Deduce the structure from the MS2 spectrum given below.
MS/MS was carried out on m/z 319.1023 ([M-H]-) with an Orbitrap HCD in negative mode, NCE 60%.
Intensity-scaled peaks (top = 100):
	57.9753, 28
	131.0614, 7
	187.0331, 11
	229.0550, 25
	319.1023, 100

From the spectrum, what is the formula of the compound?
C18H16N4S
Which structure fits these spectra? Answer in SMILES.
Cc1cccc(Nc2ncnc3c2sc2c(C)cc(C)nc23)c1
